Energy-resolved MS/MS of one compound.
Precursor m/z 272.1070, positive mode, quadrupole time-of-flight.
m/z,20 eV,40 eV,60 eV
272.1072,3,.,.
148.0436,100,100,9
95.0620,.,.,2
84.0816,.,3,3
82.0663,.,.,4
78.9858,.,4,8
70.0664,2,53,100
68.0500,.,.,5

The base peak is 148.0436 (C5H10NO2S+) when the collision energy is low and 70.0664 (C4H8N+) when it is high.
adduct: [M+H]+
fragments: 148.0436 C5H10NO2S+, 70.0664 C4H8N+
formula: C11H17N3O3S
smiles: CC1CC1c1nc(C2CCCN2S(C)(=O)=O)no1
